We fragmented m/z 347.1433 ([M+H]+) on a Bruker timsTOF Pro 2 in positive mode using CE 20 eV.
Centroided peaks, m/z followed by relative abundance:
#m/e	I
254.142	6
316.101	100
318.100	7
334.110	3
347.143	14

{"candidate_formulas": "C11H28ClN4O2PS (+0.3 ppm), C18H22N2O3S (+2.6 ppm), C11H23FN2O9 (-7.9 ppm); 79 CHNOPSFCl formulas within 10 ppm", "formula": "C18H22N2O3S", "rdbe": "9", "smiles": "CCS(=O)(=O)c1ccc(N(C)Cc2ccc(C(=O)NC)cc2)cc1"}
